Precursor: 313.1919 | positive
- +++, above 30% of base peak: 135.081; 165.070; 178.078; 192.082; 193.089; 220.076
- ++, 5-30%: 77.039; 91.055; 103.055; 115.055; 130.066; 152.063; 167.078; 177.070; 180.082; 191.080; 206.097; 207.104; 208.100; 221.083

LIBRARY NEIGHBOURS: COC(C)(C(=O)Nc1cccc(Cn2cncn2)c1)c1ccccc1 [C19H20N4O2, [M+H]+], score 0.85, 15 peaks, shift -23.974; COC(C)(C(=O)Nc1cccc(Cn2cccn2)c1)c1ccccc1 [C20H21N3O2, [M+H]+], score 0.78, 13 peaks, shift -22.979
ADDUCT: [M+H]+
FORMULA: C19H24N2O2
FRAGMENTS: 221.083 C15H11NO+; 220.076 C15H10NO+; 206.097 C15H12N+; 193.089 C14H11N+; 192.082 C14H10N+; 135.081 C9H11O+; 130.066 C9H8N+; 103.055 C8H7+
SMILES: COC(C)(C(=O)Nc1cccc(CN(C)C)c1)c1ccccc1
INSTRUMENT: Bruker timsTOF Pro 2
COLLISION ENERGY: 60 eV
CCS: 186.0
